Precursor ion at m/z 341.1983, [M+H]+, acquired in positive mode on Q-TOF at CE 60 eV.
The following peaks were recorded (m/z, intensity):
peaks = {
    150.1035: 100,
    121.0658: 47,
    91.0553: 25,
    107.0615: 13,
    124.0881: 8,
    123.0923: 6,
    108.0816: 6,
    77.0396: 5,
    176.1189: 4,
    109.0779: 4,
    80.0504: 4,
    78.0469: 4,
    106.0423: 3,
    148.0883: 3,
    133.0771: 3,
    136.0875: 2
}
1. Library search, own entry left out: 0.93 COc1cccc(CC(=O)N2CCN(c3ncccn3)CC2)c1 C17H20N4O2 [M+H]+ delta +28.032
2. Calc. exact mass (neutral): 340.1899
3. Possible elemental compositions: C19H24N4O2 (+3.2 ppm), C15H29FO7 (+3.8 ppm), C14H24F4N4O (+7.1 ppm), C9H28N10S2 (-8.7 ppm), C12H29FN6S2 (+9.1 ppm); 35 CHNOPSFCl formulas within 10 ppm
4. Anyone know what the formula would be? C19H24N4O2
5. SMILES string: c1ccc(CC(=O)N2CCN(c3ncc(C)c(C)n3)CC2)cc1OC
6. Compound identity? 1-[4-(4,5-dimethylpyrimidin-2-yl)piperazin-1-yl]-2-(3-methoxyphenyl)ethan-1-one
